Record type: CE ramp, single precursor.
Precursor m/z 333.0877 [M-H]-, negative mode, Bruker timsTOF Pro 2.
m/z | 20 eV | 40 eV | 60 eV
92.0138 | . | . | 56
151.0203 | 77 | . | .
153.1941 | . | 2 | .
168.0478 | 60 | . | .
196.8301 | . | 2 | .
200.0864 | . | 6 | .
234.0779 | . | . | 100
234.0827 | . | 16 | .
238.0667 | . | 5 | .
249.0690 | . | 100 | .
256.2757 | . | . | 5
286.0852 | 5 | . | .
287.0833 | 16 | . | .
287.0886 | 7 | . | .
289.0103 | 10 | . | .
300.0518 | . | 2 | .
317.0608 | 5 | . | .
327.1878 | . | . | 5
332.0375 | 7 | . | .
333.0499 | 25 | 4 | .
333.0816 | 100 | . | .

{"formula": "C14H14F4N2O3", "smiles": "NC(=O)C1CN(C(=O)COc2ccc(F)cc2)CC1C(F)(F)F"}
